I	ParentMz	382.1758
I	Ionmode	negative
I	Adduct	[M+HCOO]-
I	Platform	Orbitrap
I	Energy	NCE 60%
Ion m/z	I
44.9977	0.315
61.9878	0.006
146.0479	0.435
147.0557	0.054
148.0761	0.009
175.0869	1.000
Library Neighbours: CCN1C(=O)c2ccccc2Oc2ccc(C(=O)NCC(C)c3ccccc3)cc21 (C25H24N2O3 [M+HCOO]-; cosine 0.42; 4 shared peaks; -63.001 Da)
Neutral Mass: 337.1790
Candidate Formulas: C14H28ClN3O4 (+2.3 ppm), C10H21F2N9O2 (-3.1 ppm), C20H23N3O2 (-4.2 ppm), C12H24FN5O5 (+4.3 ppm); 16 CHNOPSFCl formulas within 5 ppm
Formula: C20H23N3O2
Smiles: CCN1C(=O)Cc2cc(NC(=O)NCCCc3ccccc3)ccc21
